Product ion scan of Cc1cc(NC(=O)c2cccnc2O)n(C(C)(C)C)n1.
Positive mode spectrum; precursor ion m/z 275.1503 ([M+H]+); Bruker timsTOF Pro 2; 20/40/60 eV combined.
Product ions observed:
66.034 = 3 C4H4N+;
94.029 = 25 C5H4NO+;
98.072 = 73 C4H8N3+;
122.024 = 74 C6H4NO2+;
133.041 = 3;
186.054 = 6;
201.078 = 20 C10H9N4O+;
219.088 = 100 C10H11N4O2+
